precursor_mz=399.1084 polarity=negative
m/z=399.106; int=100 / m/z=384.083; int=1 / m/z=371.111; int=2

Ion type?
[M-H]-
Which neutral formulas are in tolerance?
C21H20O8 (-0.4 ppm), C11H17F4N8O2P (+2.1 ppm), C13H26FN4O3PS2 (-2.8 ppm), C19H26Cl2N2OS (+3.5 ppm); 96 CHNOPSFCl formulas within 5 ppm
Chemical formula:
C21H20O8
What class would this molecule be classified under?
Lignans, neolignans and related compounds > Lignan lactones
Metabolite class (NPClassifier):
Shikimates and Phenylpropanoids / Lignans / Arylnaphthalene and aryltetralin lignans
Which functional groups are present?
lactone; phenol; methoxy; benzene ring
Assigned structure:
COc1cc(C2c3cc4c(c(O)c3CC3COC(=O)C32)OCO4)cc(OC)c1O
Name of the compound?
4-hydroxy-9-(4-hydroxy-3,5-dimethoxy-phenyl)-5a,6,8a,9-tetrahydro-5H-isobenzofuro[6,5-f][1,3]benzodioxol-8-one
Source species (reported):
Podophyllum peltatum, Sinopodophyllum hexandrum, Linum flavum, Linum capitatum and others
Instrument:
Orbitrap ID-X
Collision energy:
NCE 20
